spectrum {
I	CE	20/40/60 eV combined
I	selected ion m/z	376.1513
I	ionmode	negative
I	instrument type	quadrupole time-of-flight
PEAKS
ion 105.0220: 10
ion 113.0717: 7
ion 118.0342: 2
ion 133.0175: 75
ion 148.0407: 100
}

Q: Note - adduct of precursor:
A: [M+HCOO]-
Q: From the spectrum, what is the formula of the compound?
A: C17H21N3O4
Q: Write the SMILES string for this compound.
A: COc1cc(C#N)ccc1OCCCC(=O)N1CCC(C(N)=O)C1
